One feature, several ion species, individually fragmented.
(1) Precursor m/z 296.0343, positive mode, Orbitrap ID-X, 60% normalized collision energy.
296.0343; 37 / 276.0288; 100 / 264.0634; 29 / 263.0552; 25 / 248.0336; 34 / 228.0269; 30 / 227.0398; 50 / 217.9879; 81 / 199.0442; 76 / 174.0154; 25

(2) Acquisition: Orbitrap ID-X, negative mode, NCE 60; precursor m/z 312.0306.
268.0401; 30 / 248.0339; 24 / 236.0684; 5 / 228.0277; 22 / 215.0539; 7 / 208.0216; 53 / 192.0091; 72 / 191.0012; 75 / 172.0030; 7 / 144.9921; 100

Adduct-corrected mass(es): 313.0376 from 296.0343 as [M+H-H2O]+, 313.0379 from 312.0306 as [M-H]-.
{"formula": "C14H10F3NO2S", "fragments": "from the [M+H-H2O]+ precursor, 276.0288 C14H8F2NOS+, 248.0336 C13H8F2NS+, 228.0269 C13H7FNS+, 227.0398 C13H9NOS+, 199.0442 C12H9NS+", "smiles": "Nc1cc(C(F)(F)F)ccc1Sc1ccccc1C(=O)O", "name": "2-{[2-amino-4-(trifluoromethyl)phenyl]sulfanyl}benzoic acid"}
